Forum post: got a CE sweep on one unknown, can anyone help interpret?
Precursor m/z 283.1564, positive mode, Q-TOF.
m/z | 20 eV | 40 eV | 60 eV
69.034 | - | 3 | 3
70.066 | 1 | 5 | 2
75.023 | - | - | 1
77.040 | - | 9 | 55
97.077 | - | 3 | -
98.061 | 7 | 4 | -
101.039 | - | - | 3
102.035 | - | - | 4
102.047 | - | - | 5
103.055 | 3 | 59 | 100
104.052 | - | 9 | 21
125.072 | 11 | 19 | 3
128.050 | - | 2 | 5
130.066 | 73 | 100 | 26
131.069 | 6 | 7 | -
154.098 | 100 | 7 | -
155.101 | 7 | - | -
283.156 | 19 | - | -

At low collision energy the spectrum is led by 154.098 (C7H12N3O+); at high energy, 103.055 (C8H7+) takes over.
{"adduct": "[M+H]+", "fragments": "154.098 C7H12N3O+; 130.066 C9H8N+; 125.072 C6H9N2O+; 103.055 C8H7+; 77.040 C6H5+", "formula": "C16H18N4O", "name": "3-{1-[3-(3-methyl-1,2,4-oxadiazol-5-yl)pyrrolidin-1-yl]ethyl}benzonitrile", "smiles": "Cc1noc(C2CCN(C(C)c3cccc(C#N)c3)C2)n1"}
